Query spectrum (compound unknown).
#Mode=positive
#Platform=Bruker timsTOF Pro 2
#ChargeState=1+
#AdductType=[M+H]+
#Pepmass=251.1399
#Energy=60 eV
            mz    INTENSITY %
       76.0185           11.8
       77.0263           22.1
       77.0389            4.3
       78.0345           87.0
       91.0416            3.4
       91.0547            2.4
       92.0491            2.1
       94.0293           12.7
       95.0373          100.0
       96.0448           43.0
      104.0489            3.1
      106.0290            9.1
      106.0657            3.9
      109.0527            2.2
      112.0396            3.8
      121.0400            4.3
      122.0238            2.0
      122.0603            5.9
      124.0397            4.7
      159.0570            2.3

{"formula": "C13H18N2O3", "smiles": "CC1COC(C)(C)CN1C(=O)c1cc[nH]c(=O)c1"}
